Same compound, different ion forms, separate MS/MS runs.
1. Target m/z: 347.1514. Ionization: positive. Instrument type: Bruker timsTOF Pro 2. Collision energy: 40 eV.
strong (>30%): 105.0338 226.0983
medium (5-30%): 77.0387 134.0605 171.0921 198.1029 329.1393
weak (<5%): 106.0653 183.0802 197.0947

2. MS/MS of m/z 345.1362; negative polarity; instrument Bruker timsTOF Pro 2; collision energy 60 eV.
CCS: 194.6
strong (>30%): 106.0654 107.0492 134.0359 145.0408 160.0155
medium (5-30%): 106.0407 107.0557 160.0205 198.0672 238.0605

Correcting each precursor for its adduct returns 346.1441 from 347.1514 as [M+H]+, 346.1435 from 345.1362 as [M-H]-.
Question: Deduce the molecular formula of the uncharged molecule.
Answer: C20H18N4O2
Question: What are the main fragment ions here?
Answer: from the [M+H]+ precursor, 329.1393 C20H17N4O+; 226.0983 C13H12N3O+; 198.1029 C12H12N3+; 105.0338 C7H5O+; 77.0387 C6H5+
Question: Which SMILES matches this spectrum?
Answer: Cc1ccc(C(=O)Nc2ccc(NC(=O)c3ccccc3)nc2)c(C)n1
